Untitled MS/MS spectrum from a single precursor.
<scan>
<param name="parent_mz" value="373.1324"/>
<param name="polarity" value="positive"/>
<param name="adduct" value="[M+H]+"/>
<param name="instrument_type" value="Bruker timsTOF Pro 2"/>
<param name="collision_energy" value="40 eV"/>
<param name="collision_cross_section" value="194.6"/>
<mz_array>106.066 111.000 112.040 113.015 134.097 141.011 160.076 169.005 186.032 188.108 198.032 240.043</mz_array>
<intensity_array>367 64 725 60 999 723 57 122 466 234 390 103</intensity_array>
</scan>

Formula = C20H21ClN2O3
Smiles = O=C(COc1cccc(Cl)c1)NCCC(=O)N1CCCc2ccccc21
